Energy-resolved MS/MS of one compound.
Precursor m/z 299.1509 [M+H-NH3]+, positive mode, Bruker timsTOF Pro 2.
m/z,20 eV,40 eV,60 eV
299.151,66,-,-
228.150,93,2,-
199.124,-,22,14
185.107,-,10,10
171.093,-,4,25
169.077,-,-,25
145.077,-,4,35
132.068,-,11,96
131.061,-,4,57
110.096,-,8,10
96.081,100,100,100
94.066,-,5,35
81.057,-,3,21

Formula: C16H21N5O2
Smiles: c1ccc2[nH]c(CC3CCN(CC(=O)NC(N)=O)CC3)nc2c1
